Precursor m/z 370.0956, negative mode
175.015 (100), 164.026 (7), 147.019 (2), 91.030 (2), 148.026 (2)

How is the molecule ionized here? [M-H]-
Formula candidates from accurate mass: C10H22N5O6PS (+0.1 ppm), C11H22ClN5O5S (-0.4 ppm), C14H18ClF4N3O2 (+1.4 ppm), C19H18ClN3O3 (-2.1 ppm), C16H21NO7S (-2.7 ppm); 110 CHNOPSFCl formulas within 10 ppm
Top-ranked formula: C19H18ClN3O3
Structure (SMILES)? COc1ccc(NC(C)=O)cc1NC(=O)c1c(Cl)c2ccccc2n1C
Which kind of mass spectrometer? Bruker timsTOF Pro 2
Which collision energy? 60 eV
CCS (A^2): 191.7
